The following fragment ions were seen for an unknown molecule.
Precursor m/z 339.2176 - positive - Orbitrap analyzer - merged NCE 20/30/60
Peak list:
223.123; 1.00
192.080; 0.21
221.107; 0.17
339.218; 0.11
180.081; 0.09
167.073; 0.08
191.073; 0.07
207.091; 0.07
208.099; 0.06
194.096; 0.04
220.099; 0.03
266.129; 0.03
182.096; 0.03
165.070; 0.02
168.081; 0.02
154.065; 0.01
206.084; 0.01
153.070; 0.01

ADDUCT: [M+H]+
NEUTRAL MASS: 338.2107
PRECURSOR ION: C20H27N4O+
FRAGMENTS: 223.123 C15H15N2+; 221.107 C15H13N2+; 192.080 C14H10N+; 180.081 C13H10N+; 167.073 C12H9N+
FORMULA: C20H26N4O
RDBE: 10
CLASS: Indoloquinolines
GROUPS: tertiary amine, urea, benzene ring, indole
SMILES: c1ccc2[nH]cc3c2c1C1=CC(NC(=O)N(CC)CC)CN(C)C1C3
NAME: Lisuride
